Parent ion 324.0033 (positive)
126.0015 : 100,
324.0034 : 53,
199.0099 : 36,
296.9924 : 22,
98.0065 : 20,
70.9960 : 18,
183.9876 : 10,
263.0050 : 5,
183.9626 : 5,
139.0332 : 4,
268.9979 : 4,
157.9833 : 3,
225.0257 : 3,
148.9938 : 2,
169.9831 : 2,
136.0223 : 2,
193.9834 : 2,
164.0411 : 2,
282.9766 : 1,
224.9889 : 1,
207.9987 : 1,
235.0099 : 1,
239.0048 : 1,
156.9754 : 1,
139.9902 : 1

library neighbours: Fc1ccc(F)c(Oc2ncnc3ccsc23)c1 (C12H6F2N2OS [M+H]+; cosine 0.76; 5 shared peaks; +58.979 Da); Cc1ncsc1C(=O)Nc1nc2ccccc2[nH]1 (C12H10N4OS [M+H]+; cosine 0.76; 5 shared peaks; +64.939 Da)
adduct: [M+H]+
formula: C13H10ClN3OS2
smiles: Cc1ncsc1C(=O)N(C)c1nc2cc(Cl)ccc2s1
instrument: Bruker timsTOF Pro 2
collision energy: stepped 20/40/60 eV
ccs: 171.3
